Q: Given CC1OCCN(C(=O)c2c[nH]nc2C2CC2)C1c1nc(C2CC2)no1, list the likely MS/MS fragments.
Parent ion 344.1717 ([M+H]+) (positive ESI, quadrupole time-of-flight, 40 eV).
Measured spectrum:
80.0497 | 29 (C5H6N+) / 100.0760 | 3 (C5H10NO+) / 107.0607 | 88 (C6H7N2+) / 135.0558 | 100 (C7H7N2O+)
Ion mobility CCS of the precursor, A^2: 182.6
